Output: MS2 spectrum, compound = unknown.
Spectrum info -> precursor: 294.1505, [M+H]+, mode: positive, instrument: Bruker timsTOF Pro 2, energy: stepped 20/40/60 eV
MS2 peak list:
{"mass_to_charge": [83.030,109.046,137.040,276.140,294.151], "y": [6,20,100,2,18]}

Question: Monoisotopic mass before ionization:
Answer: 293.1427
Question: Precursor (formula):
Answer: C16H21FNO3+
Question: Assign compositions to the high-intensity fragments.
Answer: 137.040 C8H6FO+; 109.046 C7H6F+
Question: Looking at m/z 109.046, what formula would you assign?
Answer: C7H6F+
Question: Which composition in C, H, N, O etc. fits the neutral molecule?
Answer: C16H20FNO3
Question: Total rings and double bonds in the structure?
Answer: 7
Question: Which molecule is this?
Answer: 2-[1-(2-fluoro-4-methylbenzoyl)azepan-4-yl]acetic acid
Question: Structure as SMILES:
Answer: Cc1ccc(C(=O)N2CCCC(CC(=O)O)CC2)c(F)c1
